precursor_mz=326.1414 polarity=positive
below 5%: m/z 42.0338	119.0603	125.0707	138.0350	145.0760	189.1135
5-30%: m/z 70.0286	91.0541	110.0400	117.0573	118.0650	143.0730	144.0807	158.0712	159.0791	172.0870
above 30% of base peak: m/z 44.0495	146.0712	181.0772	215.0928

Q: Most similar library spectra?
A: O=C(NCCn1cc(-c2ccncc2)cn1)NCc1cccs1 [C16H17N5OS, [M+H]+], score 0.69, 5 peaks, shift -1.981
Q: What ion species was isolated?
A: [M+H]+
Q: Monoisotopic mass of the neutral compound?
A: 325.1339
Q: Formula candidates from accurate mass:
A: C17H16FN5O (+0.7 ppm), C16H23NO4S (-2.0 ppm), C17H24FNS2 (+2.2 ppm), C14H17F2N5O2 (-2.8 ppm), C16H20FNO5 (+4.8 ppm); 19 CHNOPSFCl formulas within 5 ppm
Q: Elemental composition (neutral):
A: C17H16FN5O
Q: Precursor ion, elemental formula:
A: C17H17FN5O+
Q: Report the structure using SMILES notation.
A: O=C(NCCn1ccc(-c2ccccn2)n1)Nc1ccc(F)cc1
Q: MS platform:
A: Orbitrap ID-X
Q: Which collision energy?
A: NCE 60%
